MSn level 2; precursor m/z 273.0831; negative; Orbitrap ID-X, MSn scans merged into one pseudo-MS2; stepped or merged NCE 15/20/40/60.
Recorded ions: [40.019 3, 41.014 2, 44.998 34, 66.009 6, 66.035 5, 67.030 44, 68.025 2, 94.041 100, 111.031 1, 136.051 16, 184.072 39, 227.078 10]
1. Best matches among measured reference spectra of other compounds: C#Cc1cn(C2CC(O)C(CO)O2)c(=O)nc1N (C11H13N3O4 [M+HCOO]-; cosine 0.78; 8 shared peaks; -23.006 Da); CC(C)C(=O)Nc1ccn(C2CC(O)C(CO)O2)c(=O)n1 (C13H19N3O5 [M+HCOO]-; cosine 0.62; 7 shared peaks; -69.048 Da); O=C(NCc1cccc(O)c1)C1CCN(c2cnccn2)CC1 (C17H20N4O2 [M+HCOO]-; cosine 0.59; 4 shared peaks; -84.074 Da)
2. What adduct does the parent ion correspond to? [M+HCOO]-
3. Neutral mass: 228.0859
4. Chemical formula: C8H12N4O4
5. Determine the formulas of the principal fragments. 184.072 C7H10N3O3-, 136.051 C6H6N3O-, 94.041 C4H4N3-
6. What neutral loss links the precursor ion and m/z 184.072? C2H3NO3
7. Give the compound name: Decitabine
8. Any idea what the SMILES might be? Nc1ncn(C2CC(O)C(CO)O2)c(=O)n1
